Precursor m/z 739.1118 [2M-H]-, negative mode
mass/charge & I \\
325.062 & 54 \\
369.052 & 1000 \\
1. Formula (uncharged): C16H13F3N2O3S
2. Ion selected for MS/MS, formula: C32H25F6N4O6S2-
3. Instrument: Bruker timsTOF Pro 2
4. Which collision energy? 20 eV
5. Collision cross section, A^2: 256.2
